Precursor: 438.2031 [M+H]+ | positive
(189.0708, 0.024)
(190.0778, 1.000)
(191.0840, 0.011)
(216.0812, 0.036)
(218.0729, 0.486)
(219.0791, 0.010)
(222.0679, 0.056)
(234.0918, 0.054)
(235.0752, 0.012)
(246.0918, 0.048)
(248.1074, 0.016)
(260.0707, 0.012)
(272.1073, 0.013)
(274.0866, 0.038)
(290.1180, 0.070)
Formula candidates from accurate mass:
C24H27N3O5 (+1.7 ppm), C21H34ClF2NO2S (-2.0 ppm), C22H32NO6P (-2.1 ppm), C14H25F2N9O5 (+2.6 ppm), C17H30ClF2N7S (+4.2 ppm); 69 CHNOPSFCl formulas within 5 ppm
So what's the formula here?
C24H27N3O5
Structure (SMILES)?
CC(O)C(NC(=O)c1ccc(C#Cc2ccc(CN3CCOCC3)cc2)cc1)C(=O)NO
MS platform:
Orbitrap ID-X
Collision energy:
NCE 60%
